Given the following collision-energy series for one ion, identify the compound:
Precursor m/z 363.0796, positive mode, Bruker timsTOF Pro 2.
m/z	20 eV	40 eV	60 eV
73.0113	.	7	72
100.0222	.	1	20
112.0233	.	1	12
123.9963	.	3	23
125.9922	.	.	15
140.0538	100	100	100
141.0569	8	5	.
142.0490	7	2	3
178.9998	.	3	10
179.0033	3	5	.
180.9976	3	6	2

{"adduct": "[M+H]+", "fragments": "140.0538 C7H10NS+; 100.0222 C4H6NS+", "formula": "C15H15ClN6OS", "smiles": "Cc1cnc(C(C)(C)NC(=O)c2ccc(-n3cnnn3)cc2Cl)s1", "name": "2-chloro-N-[2-(5-methyl-1,3-thiazol-2-yl)propan-2-yl]-4-(1H-1,2,3,4-tetrazol-1-yl)benzamide"}
